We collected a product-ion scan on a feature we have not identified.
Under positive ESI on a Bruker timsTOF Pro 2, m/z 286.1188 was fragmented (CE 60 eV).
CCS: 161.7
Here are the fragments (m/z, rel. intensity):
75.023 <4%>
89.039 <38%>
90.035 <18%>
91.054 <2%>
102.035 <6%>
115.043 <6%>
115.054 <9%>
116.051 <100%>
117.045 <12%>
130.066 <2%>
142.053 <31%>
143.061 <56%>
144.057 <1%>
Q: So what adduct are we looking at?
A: [M+H]+
Q: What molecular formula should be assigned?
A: C15H15N3O3
Q: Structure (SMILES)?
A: O=C(O)C1CCCN1C(=O)c1cccc(-n2cccn2)c1
Q: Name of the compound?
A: 1-[3-(1H-pyrazol-1-yl)benzoyl]pyrrolidine-2-carboxylic acid
